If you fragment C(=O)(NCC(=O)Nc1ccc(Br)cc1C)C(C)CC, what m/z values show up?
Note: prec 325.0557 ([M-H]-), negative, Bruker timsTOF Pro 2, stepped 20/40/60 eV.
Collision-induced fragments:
325.0561  100 (C14H18BrN2O2-)
78.9190  71 (Br-)
183.9767  56 (C7H7BrN-)
240.9983  42 (C9H10BrN2O-)
140.0722  31 (C7H10NO2-)
222.9870  2 (C9H8BrN2-)
